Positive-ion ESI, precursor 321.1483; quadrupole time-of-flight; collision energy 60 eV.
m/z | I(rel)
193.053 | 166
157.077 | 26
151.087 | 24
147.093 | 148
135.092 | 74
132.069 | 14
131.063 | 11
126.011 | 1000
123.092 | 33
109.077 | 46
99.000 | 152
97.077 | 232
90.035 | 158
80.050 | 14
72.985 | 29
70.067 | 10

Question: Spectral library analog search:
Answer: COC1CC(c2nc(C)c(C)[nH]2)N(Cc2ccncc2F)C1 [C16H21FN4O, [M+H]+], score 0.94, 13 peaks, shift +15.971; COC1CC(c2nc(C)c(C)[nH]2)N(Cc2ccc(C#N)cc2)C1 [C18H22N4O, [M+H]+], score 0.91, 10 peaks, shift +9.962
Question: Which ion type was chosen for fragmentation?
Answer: [M+H]+
Question: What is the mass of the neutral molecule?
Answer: 320.1404
Question: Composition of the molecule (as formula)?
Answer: C16H21ClN4O
Question: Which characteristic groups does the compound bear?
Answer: methoxy; tertiary amine; pyridine; pyrrolidine; imidazole; aryl chloride
Question: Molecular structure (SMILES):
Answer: COC1CC(c2nc(C)c(C)[nH]2)N(Cc2ccncc2Cl)C1
